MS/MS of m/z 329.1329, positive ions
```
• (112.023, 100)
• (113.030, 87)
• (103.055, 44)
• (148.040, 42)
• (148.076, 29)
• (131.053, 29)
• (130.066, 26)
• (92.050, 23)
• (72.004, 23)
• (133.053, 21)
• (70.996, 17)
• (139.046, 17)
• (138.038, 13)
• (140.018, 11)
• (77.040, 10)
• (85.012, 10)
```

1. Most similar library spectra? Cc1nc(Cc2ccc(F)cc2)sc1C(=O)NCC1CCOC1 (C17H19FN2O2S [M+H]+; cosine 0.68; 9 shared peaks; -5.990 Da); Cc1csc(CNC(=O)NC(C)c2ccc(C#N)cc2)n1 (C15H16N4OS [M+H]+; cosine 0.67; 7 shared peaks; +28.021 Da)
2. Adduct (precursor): [M+H]+
3. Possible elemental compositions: C15H18F6O (-1.7 ppm), C8H21FN8OS2 (-2.3 ppm), C18H20N2O2S (+3.3 ppm), C13H26FO4PS (-5.2 ppm), C9H19F2N6O3P (+9.7 ppm); 59 CHNOPSFCl formulas within 10 ppm
4. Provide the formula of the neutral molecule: C18H20N2O2S
5. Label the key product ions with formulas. 148.076 C9H10NO+; 148.040 C8H6NO2+; 113.030 C5H7NS+; 112.023 C5H6NS+; 103.055 C8H7+
6. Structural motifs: amide, phenol, benzene ring, thiazole
7. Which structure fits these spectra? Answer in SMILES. Cc1nc(CC2CC2)sc1C(=O)N1CCCc2cccc(O)c21
8. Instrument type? Bruker timsTOF Pro 2
9. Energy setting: 60 eV
10. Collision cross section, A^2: 175.9
